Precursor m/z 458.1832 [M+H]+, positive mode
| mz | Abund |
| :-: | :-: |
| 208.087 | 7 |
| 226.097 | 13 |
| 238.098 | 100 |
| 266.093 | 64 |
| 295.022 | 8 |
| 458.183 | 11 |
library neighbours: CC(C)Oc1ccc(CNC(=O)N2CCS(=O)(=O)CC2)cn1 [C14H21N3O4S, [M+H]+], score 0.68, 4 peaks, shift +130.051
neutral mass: 457.1750
formula: C25H23N5O4
precursor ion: C25H24N5O4+
smiles: CCOc1ccc(-c2noc(Cn3ccn4nc(-c5ccccc5C)cc4c3=O)n2)cc1OC
instrument: Orbitrap ID-X
collision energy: NCE 20/30/60 merged
